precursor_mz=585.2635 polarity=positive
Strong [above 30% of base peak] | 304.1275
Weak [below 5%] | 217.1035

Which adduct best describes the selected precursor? [2M+Na]+. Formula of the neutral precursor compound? C13H19N3O4. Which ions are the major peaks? 304.1275 C13H19N3NaO4+. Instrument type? Bruker timsTOF Pro 2. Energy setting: 20 eV. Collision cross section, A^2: 227.9.
